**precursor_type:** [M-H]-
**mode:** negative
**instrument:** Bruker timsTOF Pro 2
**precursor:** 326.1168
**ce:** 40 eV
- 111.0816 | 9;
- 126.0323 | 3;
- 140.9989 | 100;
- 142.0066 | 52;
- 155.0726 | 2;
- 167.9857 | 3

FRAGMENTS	142.0066 C6H5ClNO-; 111.0816 C7H11O-
FORMULA	C16H22ClNO4
SMILES	CCOc1c(Cl)cccc1NC(=O)CC(CC)(CC)C(=O)O
